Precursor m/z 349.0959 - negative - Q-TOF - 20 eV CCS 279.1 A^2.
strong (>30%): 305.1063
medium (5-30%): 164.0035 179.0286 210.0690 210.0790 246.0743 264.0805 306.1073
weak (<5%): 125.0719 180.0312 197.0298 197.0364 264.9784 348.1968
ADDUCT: [M-H]-
NEUTRAL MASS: 350.1033
PRECURSOR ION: C17H18ClN2O4-
FRAGMENTS: 305.1063 C16H18ClN2O2-; 210.0690 C11H13ClNO-; 179.0286 C10H8ClO-
NEUTRAL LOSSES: CO2 (carbon dioxide) to 305.1063
FORMULA: C17H19ClN2O4
RDBE: 9
GROUPS: carboxylic acid, amide, benzene ring, aryl chloride
SMILES: Cc1noc(C)c1N(C)C(=O)CC(C)(C(=O)O)c1ccc(Cl)cc1
NAME: 2-(4-chlorophenyl)-3-[(3,5-dimethyl-1,2-oxazol-4-yl)(methyl)carbamoyl]-2-methylpropanoic acid
